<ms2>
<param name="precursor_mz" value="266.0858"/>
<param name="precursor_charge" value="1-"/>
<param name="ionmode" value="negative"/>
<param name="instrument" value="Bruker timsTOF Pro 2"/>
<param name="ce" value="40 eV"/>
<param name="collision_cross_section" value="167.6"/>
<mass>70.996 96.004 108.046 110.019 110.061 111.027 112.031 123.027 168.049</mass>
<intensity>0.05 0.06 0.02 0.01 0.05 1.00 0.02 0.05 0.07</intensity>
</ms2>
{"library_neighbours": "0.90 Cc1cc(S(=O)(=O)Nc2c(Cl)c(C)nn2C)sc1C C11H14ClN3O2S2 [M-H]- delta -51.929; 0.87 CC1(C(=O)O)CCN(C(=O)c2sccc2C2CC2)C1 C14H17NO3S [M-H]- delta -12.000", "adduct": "[M-H]-", "neutral_mass": "267.0929", "formula": "C13H17NO3S", "fragments": "168.049 C8H10NOS-; 123.027 C7H7S-; 111.027 C6H7S-; 110.061 C6H8NO-; 96.004 C5H4S-", "smiles": "Cc1cc(C(=O)N2CCCCC2C(=O)O)sc1C"}
